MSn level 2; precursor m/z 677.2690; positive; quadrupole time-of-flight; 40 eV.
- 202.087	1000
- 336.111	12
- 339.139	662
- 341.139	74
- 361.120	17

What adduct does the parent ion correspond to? [2M+H]+
From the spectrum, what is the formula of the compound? C16H22N2O4S
Assign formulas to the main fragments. 202.087 C12H12NO2+
Which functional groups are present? amide; lactam; sulfone; benzene ring
Tentative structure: CCS(=O)(=O)CCNC(=O)c1ccc(N2CCCCC2=O)cc1
